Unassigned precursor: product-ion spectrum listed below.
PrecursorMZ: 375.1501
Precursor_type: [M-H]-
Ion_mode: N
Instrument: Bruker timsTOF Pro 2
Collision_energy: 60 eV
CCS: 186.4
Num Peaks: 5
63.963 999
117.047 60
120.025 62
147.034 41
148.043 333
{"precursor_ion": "C18H23N4O3S-", "formula": "C18H24N4O3S", "groups": "amide; sulfonamide; pyridine; piperidine; imidazole", "smiles": "O=C(c1cn2ccccc2n1)N1CCCC(S(=O)(=O)NC2CCCC2)C1"}
